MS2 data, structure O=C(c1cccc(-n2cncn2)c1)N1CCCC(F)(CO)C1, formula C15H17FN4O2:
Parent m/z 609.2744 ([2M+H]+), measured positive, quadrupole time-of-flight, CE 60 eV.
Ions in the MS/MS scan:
# big peaks, > 30 %
172.0512	285.1345	305.1408
# mid-size peaks, 5–30 %
255.1253	258.1228
Ion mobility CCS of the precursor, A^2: 244.6
